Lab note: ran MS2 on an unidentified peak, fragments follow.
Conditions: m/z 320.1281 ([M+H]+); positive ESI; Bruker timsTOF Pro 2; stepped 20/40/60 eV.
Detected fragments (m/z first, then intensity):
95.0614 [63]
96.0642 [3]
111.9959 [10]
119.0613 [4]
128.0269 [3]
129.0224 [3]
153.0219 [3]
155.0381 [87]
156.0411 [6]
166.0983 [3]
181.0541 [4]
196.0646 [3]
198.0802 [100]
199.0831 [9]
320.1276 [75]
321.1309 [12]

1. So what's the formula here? C15H18ClN5O
2. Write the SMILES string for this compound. C(C(=O)N1CCN(c2ccc(Cl)cn2)CC1)c1cnn(C)c1
